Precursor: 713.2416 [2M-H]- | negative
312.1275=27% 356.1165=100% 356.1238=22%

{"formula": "C16H23NO6S", "rdbe": "6", "groups": "carboxylic acid, alcohol, methoxy, sulfonamide, benzene ring", "smiles": "COc1ccc(S(=O)(=O)NCC2CCCCC2O)c(CC(=O)O)c1", "instrument": "Bruker timsTOF Pro 2", "collision_energy": "20 eV", "ccs": "256.3"}
